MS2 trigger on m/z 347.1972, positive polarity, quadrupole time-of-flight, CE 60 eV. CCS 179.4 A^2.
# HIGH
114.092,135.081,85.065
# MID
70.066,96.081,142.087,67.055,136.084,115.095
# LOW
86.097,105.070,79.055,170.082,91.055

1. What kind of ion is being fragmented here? [M+H]+
2. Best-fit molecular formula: C19H26N2O4
3. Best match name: 3-hydroxy-1-[2-(8-methoxy-2,3,4,5-tetrahydro-1H-1-benzazepin-1-yl)-2-oxoethyl]azepan-2-one
4. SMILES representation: COc1ccc2c(c1)N(C(=O)CN1CCCCC(O)C1=O)CCCC2
